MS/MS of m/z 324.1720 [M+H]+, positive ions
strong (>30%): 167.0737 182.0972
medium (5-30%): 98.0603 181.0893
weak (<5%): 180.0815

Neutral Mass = 323.1634
Candidate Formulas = C17H26NO3P (-0.9 ppm), C11H23ClFN7O (+3.3 ppm), C19H21N3O2 (+4.2 ppm), C12H18FN9O (+8.9 ppm); 27 CHNOPSFCl formulas within 10 ppm
Formula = C19H21N3O2
Smiles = c1cc(C)cc(C(NC(=O)CN2CCCC2=O)c2ccccn2)c1
Name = N-[(3-methylphenyl)(pyridin-2-yl)methyl]-2-(2-oxopyrrolidin-1-yl)acetamide
Instrument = Bruker timsTOF Pro 2
Collision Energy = 40 eV
Ccs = 178.4
